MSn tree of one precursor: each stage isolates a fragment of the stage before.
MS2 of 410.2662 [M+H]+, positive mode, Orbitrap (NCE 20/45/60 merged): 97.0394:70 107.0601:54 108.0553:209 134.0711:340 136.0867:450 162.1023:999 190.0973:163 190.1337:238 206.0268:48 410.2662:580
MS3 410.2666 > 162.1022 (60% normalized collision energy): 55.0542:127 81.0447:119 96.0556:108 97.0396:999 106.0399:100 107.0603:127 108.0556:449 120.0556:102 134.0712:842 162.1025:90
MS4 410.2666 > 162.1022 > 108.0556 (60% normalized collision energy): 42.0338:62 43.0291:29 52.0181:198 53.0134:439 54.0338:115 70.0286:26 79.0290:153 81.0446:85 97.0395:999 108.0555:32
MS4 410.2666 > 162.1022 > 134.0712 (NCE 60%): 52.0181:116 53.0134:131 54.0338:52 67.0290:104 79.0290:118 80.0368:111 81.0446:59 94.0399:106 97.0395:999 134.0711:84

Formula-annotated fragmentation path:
C22H32N7O+ -(C13H20N4O)-> C9H12N3+ -(C4H6)-> C5H6N3+
C22H32N7O+ -(C13H20N4O)-> C9H12N3+ -(C2H4)-> C7H8N3+
Question: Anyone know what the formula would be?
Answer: C22H31N7O
Question: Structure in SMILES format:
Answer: Cc1cc(N2CCC(N(C)C(=O)C3CCCN(c4ncccn4)C3)CC2)nc(C)n1
